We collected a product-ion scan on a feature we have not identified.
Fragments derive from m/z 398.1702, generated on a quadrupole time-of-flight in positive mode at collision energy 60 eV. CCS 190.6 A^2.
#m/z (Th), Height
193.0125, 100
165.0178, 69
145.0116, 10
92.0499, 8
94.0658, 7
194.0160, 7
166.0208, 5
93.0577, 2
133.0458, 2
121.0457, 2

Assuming [M+H]+, what neutral mass results? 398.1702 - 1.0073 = 397.1629 Da.
Mass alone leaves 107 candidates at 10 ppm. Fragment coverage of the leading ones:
C16H24ClN7O3 0.0 ppm, 98%
C22H24FN3OS +1.3 ppm, 100%
C19H25F2N3O2S -1.6 ppm, 100%
C14H20FN9O4 +1.8 ppm, 100%
C20H29FNO2PS -2.9 ppm, 100%
Both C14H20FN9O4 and C22H24FN3OS rationalize the MS/MS pattern to the same extent, and the correct formula is C22H24FN3OS (+1.3 ppm, RDBE 12).
My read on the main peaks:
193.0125 C10H6FOS+, loss of C12H19N3
165.0178 C9H6FS+, loss of C13H19N3O
92.0499 C6H6N+, loss of C16H19FN2OS
Annotated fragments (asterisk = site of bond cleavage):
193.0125 *C(=O)c1sc2cccc(F)c2c1C
165.0178 *c1sc2cccc(F)c2c1C
92.0499 *Cc1cccnc1
The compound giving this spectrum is {[1-(4-fluoro-3-methyl-1-benzothiophene-2-carbonyl)pyrrolidin-3-yl]methyl}(methyl)[(pyridin-3-yl)methyl]amine, C22H24FN3OS, SMILES C1(CN(C)Cc2cccnc2)CCN(C(=O)c2sc3cccc(F)c3c2C)C1.
